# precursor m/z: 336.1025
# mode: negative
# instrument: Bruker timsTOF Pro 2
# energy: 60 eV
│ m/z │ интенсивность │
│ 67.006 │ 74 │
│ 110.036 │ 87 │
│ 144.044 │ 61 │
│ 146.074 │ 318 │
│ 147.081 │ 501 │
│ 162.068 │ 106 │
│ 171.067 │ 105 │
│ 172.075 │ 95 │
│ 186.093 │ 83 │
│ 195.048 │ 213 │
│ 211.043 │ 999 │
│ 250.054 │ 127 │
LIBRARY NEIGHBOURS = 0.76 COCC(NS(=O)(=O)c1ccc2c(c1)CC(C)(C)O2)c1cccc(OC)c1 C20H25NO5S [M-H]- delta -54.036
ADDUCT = [M-H]-
FORMULA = C15H19N3O4S
SMILES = COc1cc(NS(=O)(=O)c2ccc3c(c2)CC(C)(C)O3)n(C)n1
